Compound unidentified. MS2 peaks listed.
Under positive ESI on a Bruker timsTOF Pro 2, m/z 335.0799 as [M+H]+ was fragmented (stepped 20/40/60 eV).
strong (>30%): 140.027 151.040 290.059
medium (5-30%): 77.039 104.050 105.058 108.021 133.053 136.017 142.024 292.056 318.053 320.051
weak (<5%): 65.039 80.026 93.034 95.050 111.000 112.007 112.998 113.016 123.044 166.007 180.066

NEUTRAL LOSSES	CH3NO (formamide (or NH3 + CO)) to 290.059
FORMULA	C16H15ClN2O4
SMILES	O=C(COc1c(OC)cccc1C(N)=O)Nc1cccc(Cl)c1
